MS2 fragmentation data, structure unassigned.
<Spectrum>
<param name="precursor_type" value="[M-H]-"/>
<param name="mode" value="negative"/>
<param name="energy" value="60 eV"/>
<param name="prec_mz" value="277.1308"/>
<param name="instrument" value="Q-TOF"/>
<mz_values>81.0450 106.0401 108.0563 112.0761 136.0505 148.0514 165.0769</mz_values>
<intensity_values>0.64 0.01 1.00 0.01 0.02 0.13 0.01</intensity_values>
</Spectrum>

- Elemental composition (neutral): C13H18N4O3
- Annotated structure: Cc1ncc(NC(=O)CN2CCCCC(O)C2=O)cn1
- Best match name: 2-(3-hydroxy-2-oxoazepan-1-yl)-N-(2-methylpyrimidin-5-yl)acetamide
